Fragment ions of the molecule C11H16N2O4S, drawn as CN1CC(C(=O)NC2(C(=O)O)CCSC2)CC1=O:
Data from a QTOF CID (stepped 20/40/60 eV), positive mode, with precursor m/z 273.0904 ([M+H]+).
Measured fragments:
70.0659 101 C4H8N+
85.0113 249 C4H5S+
87.0270 73 C4H7S+
98.0607 999 C5H8NO+
100.0400 22 C4H6NO2+
102.0378 784 C4H8NS+
126.0556 180 C6H8NO2+
131.0166 177 C5H7O2S+
143.0820 24 C6H11N2O2+
144.0661 331 C6H10NO3+
148.0431 301 C5H10NO2S+
184.0432 157 C8H10NO2S+
227.0857 752 C10H15N2O2S+
230.0490 91 C9H12NO4S+
255.0803 35 C11H15N2O3S+
273.0912 703 C11H17N2O4S+
